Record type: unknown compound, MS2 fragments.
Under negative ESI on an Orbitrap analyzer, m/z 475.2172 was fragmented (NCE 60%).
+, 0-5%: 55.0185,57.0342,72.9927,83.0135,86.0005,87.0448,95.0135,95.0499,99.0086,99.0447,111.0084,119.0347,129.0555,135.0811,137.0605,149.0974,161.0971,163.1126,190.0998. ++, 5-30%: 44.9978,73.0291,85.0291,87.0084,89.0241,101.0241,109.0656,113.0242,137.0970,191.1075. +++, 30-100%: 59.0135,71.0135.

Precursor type [M+HCOO]-; M(neutral) = 475.2172 - 44.9982 = 430.2190 Da.
Formula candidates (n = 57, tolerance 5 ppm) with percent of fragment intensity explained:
C18H26N10O3 +0.1 ppm, 100%
C22H35FO5S +0.2 ppm, 100%
C25H34O4S +2.8 ppm, 100%
C21H34O9 -3.0 ppm, 100%
C17H30N6O7 +3.3 ppm, 100%
Parsimony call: C21H34O9 (-3.0 ppm, RDBE 5) beats C18H26N10O3, which covers the fragments equally but needs more heteroatom kinds.
My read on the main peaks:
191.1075 C12H15O2-, loss of C10H20O9
109.0656 C7H9O-, loss of C15H26O10
89.0241 C3H5O3-, loss of C19H30O8
87.0084 C3H3O3-, loss of C19H32O8
73.0291 C3H5O2-, loss of C19H30O9
71.0135 C3H3O2-, loss of C19H32O9
59.0135 C2H3O2-, loss of C20H32O9; acetate or sugar cross-ring ion
Fragmentation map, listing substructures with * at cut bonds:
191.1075 *C1CC(C)C2CC(=O)C(C)=C2CC1(*)O
109.0656 *CC1=C(C)C(=O)CC1*
73.0291 *C(O)C(*)CO
71.0135 *C(O)C(*)CO
NP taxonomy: Terpenoids / Sesquiterpenoids / Guaiane sesquiterpenoids
Correct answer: CC1=C2CC(O)(C(C)(C)O)C(OC3OC(CO)C(O)C(O)C3O)CC(C)C2CC1=O with formula C21H34O9
Chiral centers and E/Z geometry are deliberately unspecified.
